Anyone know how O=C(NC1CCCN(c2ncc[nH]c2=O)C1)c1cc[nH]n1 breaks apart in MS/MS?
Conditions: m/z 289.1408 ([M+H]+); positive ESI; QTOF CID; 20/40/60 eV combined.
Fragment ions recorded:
# Dominant [above 30% of base peak]
289.141	178.098	150.067	124.051
# Intermediate [5-30%]
136.051	97.040	95.024	84.081
# Minor [below 5%]
161.072	137.071	112.050	80.049	69.045
Collision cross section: 163.2
